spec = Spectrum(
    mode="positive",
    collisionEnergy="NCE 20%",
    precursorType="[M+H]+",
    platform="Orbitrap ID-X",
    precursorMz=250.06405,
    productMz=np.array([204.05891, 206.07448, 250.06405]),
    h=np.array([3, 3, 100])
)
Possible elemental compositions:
C11H11N3O2S (-1.7 ppm), C8H9F2N3O4 (+2.7 ppm), C19H7N (-4.3 ppm); 15 CHNOPSFCl formulas within 5 ppm
Neutral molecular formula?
C11H11N3O2S
Top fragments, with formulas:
204.05891 C10H10N3S+
Precursor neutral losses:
CH2O2 (formic acid (or H2O + CO)) to 204.05891
Enter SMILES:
O=C(O)C1CCCN1c1ncnc2sccc12
